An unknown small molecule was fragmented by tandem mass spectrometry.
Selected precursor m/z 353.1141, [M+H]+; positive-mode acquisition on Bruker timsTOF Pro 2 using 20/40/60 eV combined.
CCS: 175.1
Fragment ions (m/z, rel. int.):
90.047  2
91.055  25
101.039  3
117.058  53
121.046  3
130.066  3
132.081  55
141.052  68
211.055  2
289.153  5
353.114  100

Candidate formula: C17H18F2N2O2S
Functional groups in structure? sulfonamide, benzene ring, pyridine
Putative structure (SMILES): O=S(=O)(Cc1ccc(C(F)F)cc1)NCC1(c2ccccn2)CC1
